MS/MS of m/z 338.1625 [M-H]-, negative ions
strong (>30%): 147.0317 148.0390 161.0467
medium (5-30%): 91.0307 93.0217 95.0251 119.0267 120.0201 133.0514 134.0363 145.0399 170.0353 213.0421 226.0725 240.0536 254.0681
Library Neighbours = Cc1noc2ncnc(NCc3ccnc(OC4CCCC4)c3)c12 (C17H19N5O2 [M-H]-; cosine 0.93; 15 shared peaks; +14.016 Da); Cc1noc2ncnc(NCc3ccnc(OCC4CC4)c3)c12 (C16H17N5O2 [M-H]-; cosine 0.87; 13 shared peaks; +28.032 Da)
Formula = C18H21N5O2
Precursor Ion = C18H20N5O2-
Smiles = Cc1noc2ncnc(NCc3ccnc(OC4CCCCC4)c3)c12
Instrument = Bruker timsTOF Pro 2
Collision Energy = 60 eV
Ccs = 192.6
